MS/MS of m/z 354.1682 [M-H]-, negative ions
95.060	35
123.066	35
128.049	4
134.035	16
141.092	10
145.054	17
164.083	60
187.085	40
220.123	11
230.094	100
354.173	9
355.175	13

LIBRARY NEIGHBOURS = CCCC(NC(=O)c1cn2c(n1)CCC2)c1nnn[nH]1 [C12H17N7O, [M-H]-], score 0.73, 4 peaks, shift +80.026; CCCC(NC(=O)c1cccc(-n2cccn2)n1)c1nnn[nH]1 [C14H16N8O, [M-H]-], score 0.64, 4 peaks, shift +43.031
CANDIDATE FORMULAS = C17H21N7O2 (-0.6 ppm), C22H23F2NO (+2.0 ppm), C14H30FN3O2S2 (-2.5 ppm); 42 CHNOPSFCl formulas within 10 ppm
FORMULA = C17H21N7O2
RDBE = 11
SMILES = CCCC(NC(=O)c1cnn(Cc2ccc(OC)cc2)c1)c1nnn[nH]1
INSTRUMENT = Bruker timsTOF Pro 2
COLLISION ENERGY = 40 eV
CCS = 217.8
